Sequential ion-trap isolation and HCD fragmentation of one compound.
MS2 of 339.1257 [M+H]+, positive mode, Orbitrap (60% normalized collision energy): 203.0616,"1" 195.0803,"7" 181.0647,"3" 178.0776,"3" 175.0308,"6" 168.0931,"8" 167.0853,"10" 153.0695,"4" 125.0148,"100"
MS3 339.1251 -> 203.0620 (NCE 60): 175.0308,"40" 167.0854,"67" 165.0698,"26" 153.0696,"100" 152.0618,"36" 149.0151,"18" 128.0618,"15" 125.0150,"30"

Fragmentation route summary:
C20H20ClN2O+ -(C7H8N2O)-> C13H12Cl+
Formula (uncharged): C20H19ClN2O. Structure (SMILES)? Clc1ccccc1COc1cccc(CNCc2cccnc2)c1.
